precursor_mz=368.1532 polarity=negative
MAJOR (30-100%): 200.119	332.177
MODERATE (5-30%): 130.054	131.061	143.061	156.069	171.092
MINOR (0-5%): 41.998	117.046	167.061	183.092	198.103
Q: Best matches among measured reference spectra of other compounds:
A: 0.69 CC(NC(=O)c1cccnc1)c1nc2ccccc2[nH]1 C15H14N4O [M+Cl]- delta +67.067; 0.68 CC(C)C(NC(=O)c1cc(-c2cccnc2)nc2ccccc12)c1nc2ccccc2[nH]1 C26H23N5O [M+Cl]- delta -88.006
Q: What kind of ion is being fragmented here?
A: [M+Cl]-
Q: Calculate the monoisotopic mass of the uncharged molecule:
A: 333.1841
Q: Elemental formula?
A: C21H23N3O
Q: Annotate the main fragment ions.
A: 332.177 C21H22N3O-, 200.119 C12H14N3-, 171.092 C11H11N2-, 156.069 C10H8N2-, 143.061 C9H7N2-, 131.061 C8H7N2-, 130.054 C8H6N2-, 117.046 C7H5N2-
Q: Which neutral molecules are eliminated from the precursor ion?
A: ClH (hydrogen chloride) to 332.177
Q: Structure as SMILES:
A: c1(C)cc(C(=O)N2CCCC(c3nc4ccccc4[nH]3)C2)ccc1C
Q: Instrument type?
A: Orbitrap ID-X, MSn scans merged into one pseudo-MS2
Q: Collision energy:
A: stepped or merged NCE 15/20/40/60
